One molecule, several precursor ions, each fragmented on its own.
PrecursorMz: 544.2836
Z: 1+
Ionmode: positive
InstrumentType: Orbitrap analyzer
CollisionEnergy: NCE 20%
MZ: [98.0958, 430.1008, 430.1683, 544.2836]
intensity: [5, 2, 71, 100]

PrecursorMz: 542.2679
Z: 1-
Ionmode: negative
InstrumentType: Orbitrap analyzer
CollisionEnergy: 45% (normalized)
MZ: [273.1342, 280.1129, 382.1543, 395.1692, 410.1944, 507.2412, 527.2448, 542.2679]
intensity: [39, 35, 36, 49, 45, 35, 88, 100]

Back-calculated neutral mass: 543.2763 from 544.2836 as [M+H]+, 543.2752 from 542.2679 as [M-H]-.
{"formula": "C27H35F2N7O3", "fragments": "from the [M+H]+ precursor, 430.1683 C21H22F2N5O3+, 98.0958 C6H12N+", "class": "Pyrimidodiazepines", "smiles": "COc1cc(C(=O)NC2CCN(C)CC2)ccc1Nc1ncc2c(n1)N(C1CCCC1)CC(F)(F)C(=O)N2C"}
